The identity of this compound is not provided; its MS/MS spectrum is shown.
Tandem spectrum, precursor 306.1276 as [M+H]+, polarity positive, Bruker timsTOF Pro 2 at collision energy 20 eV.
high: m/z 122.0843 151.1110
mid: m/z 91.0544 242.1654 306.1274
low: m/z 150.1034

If [M+H]+ is correct, the neutral compound is 306.1276 - 1.0073 = 305.1203 Da.
Within 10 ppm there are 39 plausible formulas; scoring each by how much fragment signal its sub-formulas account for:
C8H19N9S2 -0.5 ppm, 95%
C13H13F2N7 +0.9 ppm, 95%
C15H19N3O2S +1.7 ppm, 100%
C12H20FN3O3S -2.0 ppm, 100%
C13H24NO3PS -3.7 ppm, 100%
Rather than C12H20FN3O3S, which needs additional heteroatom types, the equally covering C15H19N3O2S is selected (+1.7 ppm, RDBE 8).
Observed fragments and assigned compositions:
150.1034 C8H12N3+, loss of C7H8O2S
122.0843 C7H10N2+, loss of C8H10NO2S
91.0544 C7H7+, loss of C8H13N3O2S; benzyl/tropylium
Which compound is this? N-[2-(dimethylamino)-6-methylpyridin-3-yl]-1-phenylmethanesulfonamide, C15H19N3O2S, SMILES Cc1ccc(NS(=O)(=O)Cc2ccccc2)c(N(C)C)n1.
